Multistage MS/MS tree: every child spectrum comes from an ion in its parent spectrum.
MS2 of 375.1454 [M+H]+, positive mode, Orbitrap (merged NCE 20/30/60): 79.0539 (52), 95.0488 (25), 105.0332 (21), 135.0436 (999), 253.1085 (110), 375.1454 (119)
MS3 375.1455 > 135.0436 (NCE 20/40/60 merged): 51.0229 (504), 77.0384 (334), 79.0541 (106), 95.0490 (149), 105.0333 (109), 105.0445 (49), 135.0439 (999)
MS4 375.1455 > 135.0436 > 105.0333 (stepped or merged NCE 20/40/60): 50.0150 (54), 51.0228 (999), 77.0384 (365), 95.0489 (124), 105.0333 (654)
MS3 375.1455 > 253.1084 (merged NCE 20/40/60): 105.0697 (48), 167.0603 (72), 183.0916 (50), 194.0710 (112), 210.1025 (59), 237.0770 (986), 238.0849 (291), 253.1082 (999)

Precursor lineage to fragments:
C21H19N4O3+ -(C13H12N4O)-> C8H7O2+ -(CH2O)-> C7H5O+
C21H19N4O3+ -(C7H6O2)-> C14H13N4O+
formula	C21H18N4O3
smiles	Cc1cc(-c2ccc3nn(Cc4ccc5c(c4)OCO5)c(=O)n3n2)ccc1C
